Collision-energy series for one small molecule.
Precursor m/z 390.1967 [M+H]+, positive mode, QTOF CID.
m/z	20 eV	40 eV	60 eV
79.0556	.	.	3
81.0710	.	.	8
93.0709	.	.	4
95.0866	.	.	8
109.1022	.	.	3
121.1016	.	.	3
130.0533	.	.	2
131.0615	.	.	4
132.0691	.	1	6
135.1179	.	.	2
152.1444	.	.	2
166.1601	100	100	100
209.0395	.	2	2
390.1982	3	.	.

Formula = C19H27N5O2S
Name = 2-{[1-(4-methanesulfonylphenyl)-1H-1,2,3,4-tetrazol-5-yl]methyl}-2-azaspiro[5.5]undecane
Smiles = CS(=O)(=O)c1ccc(-n2nnnc2CN2CCCC3(CCCCC3)C2)cc1
